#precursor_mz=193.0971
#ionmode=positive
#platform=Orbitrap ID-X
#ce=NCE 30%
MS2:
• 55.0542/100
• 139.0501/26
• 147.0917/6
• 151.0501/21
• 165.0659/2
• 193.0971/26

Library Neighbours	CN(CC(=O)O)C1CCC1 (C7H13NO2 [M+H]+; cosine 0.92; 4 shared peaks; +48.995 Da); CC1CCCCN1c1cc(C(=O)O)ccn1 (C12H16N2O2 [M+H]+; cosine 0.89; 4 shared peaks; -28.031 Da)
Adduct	[M+H]+
Formula	C10H12N2O2
Fragments	151.0501 C7H7N2O2+, 147.0917 C9H11N2+, 139.0501 C6H7N2O2+, 55.0542 C4H7+
Name	2-(Cyclobutylamino)isonicotinic acid
Smiles	O=C(O)c1ccnc(NC2CCC2)c1
